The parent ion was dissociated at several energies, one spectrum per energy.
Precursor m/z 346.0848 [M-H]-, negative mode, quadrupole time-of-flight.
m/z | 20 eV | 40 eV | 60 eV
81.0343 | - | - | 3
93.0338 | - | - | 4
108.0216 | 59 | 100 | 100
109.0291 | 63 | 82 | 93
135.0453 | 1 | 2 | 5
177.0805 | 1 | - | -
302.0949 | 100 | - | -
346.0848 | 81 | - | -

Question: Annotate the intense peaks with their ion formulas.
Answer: 302.0949 C17H17ClNO2-; 109.0291 C6H5O2-
Question: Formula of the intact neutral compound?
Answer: C18H18ClNO4
Question: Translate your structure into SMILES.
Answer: CN(Cc1c(Cl)cccc1C(=O)O)CC1COc2ccccc2O1
